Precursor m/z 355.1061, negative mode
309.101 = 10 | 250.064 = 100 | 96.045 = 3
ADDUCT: [M+HCOO]-
FORMULA: C15H19ClN2O3
NEUTRAL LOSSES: CH2O2 (formic acid from the adduct) to 309.101
SMILES: Cc1cc(Cl)ccc1C(=O)N1CCCC(O)(CC(N)=O)C1
INSTRUMENT: Bruker timsTOF Pro 2
COLLISION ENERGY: 20/40/60 eV combined
CCS: 179.0
